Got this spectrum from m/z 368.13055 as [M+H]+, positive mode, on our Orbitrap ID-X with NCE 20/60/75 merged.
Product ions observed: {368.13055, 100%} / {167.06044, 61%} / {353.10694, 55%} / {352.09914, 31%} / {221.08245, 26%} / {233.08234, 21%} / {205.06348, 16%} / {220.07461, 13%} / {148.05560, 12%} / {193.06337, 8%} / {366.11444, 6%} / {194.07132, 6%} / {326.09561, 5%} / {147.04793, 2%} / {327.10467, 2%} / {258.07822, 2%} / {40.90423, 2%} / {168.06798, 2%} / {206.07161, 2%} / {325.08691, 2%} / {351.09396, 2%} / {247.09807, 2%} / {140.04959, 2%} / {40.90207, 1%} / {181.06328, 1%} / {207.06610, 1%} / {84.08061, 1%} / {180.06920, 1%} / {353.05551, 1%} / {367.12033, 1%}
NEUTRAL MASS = 367.1233
PRECURSOR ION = C22H15FN5+
FRAGMENTS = 353.10694 C21H12FN5+, 352.09914 C21H11FN5+, 221.08245 C13H9N4+
NEUTRAL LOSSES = CH3 (a methyl radical) to 353.10694
FORMULA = C22H14FN5
GROUPS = benzene ring, pyridine, indole, imidazole, aryl fluoride
SMILES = Cc1[nH]c2ccc(F)cc2c1-c1nc2c3cccnc3c3ncccc3c2[nH]1
